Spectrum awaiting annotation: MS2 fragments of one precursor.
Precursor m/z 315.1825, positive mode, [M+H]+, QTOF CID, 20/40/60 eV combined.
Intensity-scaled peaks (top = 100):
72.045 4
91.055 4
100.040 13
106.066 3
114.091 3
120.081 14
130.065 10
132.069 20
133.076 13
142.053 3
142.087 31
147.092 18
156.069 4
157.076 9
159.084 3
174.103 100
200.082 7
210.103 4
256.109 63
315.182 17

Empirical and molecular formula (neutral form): C17H22N4O2. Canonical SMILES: CCCNC(=O)CCC(=O)Nc1ccnn1-c1ccccc1C.
